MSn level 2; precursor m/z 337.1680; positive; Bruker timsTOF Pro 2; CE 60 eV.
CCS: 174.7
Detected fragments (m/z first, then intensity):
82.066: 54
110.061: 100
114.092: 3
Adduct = [M+H]+
Candidate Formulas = C15H28O6S (+0.2 ppm), C16H21FN4O3 (+2.8 ppm), C10H23F3N4O5 (-4.0 ppm), C11H24N6O4S (+8.2 ppm), C13H22F6N2O (-8.7 ppm); 42 CHNOPSFCl formulas within 10 ppm
Formula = C16H21FN4O3
Precursor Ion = C16H22FN4O3+
Fragments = 110.061 C6H8NO+; 82.066 C5H8N+
Rdbe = 8
Smiles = c1(F)cnccc1C(=O)NC1CC(=O)N(CCN2CCOCC2)C1
